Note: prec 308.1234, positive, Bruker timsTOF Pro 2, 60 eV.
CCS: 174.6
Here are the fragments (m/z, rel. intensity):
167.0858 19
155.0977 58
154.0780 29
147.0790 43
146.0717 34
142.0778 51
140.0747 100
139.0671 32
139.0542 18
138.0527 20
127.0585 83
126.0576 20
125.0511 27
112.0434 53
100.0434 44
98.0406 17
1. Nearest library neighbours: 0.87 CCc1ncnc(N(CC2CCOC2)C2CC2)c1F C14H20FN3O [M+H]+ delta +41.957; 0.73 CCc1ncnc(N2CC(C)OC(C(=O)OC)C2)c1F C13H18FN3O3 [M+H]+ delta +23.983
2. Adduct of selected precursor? [M+H]+
3. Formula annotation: C15H18FN3OS
4. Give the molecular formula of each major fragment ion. 154.0780 C7H9FN3+, 146.0717 C8H8N3+, 142.0778 C6H9FN3+, 139.0671 C7H8FN2+, 112.0434 C5H5FN2+
5. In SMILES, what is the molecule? CCc1ncnc(N2CC(C)OC(c3ccsc3)C2)c1F
